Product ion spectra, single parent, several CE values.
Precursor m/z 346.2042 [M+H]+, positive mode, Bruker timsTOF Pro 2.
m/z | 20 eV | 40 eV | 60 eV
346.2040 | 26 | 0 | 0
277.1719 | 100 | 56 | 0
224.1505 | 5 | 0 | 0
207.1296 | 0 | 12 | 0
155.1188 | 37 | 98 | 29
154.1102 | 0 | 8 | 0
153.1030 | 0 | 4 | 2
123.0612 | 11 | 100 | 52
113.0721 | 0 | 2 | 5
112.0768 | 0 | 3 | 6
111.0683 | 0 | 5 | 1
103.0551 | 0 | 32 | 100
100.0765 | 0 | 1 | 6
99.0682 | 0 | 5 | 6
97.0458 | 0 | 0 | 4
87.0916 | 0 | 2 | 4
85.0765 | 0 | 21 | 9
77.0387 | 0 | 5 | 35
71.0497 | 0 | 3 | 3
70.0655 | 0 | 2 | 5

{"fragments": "277.1719 C16H22FN2O+; 207.1296 C12H16FN2+; 155.1188 C8H15N2O+; 123.0612 C8H8F+; 85.0765 C4H9N2+; 77.0387 C6H5+", "formula": "C18H24FN5O", "smiles": "CC(c1ccccc1F)N1CCN(C(=O)CCCn2cncn2)CC1"}
